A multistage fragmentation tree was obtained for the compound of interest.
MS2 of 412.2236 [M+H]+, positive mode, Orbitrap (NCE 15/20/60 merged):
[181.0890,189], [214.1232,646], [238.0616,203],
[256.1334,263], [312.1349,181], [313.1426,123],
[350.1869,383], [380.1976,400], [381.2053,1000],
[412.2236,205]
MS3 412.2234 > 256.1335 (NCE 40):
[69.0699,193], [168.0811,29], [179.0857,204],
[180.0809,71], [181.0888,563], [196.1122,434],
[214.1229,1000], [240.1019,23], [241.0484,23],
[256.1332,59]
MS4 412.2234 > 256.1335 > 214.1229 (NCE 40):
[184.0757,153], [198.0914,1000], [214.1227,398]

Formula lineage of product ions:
C23H30N3O4+ -(C7H12N2O2)-> C16H18NO2+ -(C2H2O)-> C14H16NO+
Q: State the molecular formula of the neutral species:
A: C23H29N3O4
Q: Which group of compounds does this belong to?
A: Organoheterocyclic compounds > Indoles and derivatives > Pyridoindoles
Q: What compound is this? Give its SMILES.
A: C=CC(C)(C)C12C=C(OC)C(=O)N3C(C(C)C)C(=O)NC31N(OC)c1ccccc12
